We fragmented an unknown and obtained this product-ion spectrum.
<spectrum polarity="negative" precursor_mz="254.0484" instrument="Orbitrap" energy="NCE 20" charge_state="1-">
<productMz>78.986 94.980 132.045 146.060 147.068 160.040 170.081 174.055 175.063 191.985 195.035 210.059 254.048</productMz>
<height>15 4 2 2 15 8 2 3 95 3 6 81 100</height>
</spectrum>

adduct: [M-H]-
neutral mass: 255.0565
precursor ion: C11H12NO4S-
fragments: 210.059 C10H12NO2S-; 175.063 C10H9NO2-; 160.040 C9H6NO2-; 147.068 C9H9NO-; 78.986 CH3O2S-
neutral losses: CO2 (carbon dioxide) to 210.059
formula: C11H13NO4S
rdbe: 6
groups: carboxylic acid, aniline nitrogen, sulfonamide, benzene ring
smiles: c1(C(=O)O)ccc2c(c1)CC(C)N2S(C)(=O)=O
